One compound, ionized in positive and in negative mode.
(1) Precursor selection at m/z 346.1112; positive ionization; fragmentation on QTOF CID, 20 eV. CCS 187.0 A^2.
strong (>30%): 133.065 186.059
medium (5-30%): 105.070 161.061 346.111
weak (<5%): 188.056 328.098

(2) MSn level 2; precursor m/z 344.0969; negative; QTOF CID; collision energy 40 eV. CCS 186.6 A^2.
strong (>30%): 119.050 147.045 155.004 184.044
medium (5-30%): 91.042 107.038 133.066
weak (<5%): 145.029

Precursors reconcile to 345.1039 from 346.1112 as [M+H]+; 345.1042 from 344.0969 as [M-H]-.
Formula: C18H19NO4S
Fragments: from the [M-H]- precursor, 184.044 C8H10NO2S-; 155.004 C6H5NO2S-; 147.045 C9H7O2-; 133.066 C9H9O-; 119.050 C8H7O-
Smiles: O=S(=O)(CC)c1ccc(NC(=O)C2COc3ccccc3C2)cc1
